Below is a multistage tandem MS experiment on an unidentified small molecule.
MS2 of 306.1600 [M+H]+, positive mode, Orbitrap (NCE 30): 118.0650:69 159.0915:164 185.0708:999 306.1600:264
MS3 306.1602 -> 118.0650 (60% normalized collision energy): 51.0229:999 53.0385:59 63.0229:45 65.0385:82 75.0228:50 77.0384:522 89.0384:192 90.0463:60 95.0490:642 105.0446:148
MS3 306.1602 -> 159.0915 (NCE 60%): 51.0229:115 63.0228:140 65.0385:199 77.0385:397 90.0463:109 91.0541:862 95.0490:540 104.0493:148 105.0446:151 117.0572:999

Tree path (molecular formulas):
C19H20N3O+ -(C11H12N2O)-> C8H8N+
C19H20N3O+ -(C9H9NO)-> C10H11N2+
formula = C19H19N3O
smiles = c1cccc(-n2ncc(C(=O)Nc3ccccc3CC)c2C)c1
